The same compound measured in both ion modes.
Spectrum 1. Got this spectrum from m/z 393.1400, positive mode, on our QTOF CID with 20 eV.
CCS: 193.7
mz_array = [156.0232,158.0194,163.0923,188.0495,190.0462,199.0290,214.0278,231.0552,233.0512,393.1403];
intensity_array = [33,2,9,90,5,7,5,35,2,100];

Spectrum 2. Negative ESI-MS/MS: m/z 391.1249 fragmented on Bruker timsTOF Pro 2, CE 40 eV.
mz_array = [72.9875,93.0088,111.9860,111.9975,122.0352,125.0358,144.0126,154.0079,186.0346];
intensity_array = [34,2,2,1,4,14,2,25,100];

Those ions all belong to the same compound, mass 392.1327 from 393.1400 as [M+H]+; 392.1322 from 391.1249 as [M-H]-.
- Formula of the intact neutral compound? C18H21FN4O3S
- Formula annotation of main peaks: from the [M+H]+ precursor, 214.0278 C7H8N3O3S+; 163.0923 C11H12F+
- What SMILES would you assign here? COC(=O)CCc1nnc(NC(=O)NC2(c3ccc(F)cc3)CCCC2)s1
